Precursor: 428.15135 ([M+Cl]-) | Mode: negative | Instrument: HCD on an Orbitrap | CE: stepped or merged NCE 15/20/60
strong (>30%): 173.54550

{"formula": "C20H28ClN3O3", "rdbe": "8"}
